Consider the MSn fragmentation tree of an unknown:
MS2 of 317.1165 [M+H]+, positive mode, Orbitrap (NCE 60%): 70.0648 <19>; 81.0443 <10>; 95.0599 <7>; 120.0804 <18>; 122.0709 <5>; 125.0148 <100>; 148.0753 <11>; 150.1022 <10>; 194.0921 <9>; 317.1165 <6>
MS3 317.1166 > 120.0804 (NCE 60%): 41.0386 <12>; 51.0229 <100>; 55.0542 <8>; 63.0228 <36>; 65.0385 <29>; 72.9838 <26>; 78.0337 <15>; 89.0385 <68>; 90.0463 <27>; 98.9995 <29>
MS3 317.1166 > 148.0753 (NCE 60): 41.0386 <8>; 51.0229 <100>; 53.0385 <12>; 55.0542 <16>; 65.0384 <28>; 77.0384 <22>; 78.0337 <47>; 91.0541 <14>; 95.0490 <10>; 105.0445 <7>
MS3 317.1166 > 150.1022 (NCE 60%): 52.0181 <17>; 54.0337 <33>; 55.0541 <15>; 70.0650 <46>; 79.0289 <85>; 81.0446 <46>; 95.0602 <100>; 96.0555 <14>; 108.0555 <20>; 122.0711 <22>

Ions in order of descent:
C16H18ClN4O+ -(C8H6ClNO)-> C8H12N3+
Molecular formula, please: C16H17ClN4O
Which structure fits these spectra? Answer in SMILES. O=C(NCc1ccccc1Cl)c1ccc(N2CCCC2)nn1
